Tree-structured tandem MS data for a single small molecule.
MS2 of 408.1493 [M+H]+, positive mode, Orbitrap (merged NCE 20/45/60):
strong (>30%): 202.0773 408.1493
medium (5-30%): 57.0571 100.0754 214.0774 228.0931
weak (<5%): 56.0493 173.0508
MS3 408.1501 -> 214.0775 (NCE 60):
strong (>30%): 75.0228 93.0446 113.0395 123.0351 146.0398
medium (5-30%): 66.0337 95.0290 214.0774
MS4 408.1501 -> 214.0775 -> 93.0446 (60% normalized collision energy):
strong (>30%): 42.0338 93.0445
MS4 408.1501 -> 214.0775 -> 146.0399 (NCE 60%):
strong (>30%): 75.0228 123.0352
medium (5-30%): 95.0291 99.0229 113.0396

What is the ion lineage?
C18H23FN5O3S+ -(C6H14N2O3S)-> C12H9FN3+
Formula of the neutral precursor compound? C18H22FN5O3S
Elucidated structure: CN(C1CN(c2ccc(-c3ccc(F)cc3)nn2)C1)S(=O)(=O)N1CCOCC1
